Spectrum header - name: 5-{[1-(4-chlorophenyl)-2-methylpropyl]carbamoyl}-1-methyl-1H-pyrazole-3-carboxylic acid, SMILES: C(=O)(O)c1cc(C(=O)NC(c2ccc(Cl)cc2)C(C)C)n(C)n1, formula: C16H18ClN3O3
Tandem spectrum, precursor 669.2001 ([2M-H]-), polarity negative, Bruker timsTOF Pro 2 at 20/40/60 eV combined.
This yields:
large (over 30%): 334.096. medium (5 to 30%): 125.036. small (up to 5%): 263.095.
